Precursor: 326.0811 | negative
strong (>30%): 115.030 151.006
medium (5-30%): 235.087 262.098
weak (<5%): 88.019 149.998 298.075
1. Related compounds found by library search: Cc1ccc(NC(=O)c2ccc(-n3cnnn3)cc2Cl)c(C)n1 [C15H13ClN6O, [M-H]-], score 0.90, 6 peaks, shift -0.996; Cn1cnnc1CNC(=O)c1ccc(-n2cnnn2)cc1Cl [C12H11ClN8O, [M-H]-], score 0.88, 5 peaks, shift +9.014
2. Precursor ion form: [M-H]-
3. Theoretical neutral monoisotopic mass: 327.0887
4. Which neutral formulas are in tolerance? C16H14ClN5O (-1.0 ppm), C13H17N3O5S (-1.6 ppm), C10H19Cl2F4N3 (-2.6 ppm), C15H18ClNO5 (+3.1 ppm); 32 CHNOPSFCl formulas within 5 ppm
5. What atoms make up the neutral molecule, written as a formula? C16H14ClN5O
6. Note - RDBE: 12
7. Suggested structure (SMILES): Cc1cc(C)cc(NC(=O)c2ccc(-n3cnnn3)cc2Cl)c1
8. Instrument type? Orbitrap ID-X
9. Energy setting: NCE 30
